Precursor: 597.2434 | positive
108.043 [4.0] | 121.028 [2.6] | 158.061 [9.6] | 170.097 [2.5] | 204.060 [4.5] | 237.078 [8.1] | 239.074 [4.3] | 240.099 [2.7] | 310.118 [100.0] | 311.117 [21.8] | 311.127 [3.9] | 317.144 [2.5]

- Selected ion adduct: [2M+Na]+
- Enter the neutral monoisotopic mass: 287.1270
- From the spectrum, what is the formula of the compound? C15H17N3O3
- Substructure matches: amide, benzene ring, indole, morpholine
- Proposed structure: Cn1cc(C(=O)N2CCOCC2C(N)=O)c2ccccc21
- Identified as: 4-(1-methyl-1H-indole-3-carbonyl)morpholine-3-carboxamide
- Instrument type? Bruker timsTOF Pro 2
- Energy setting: 60 eV
- CCS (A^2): 237.3
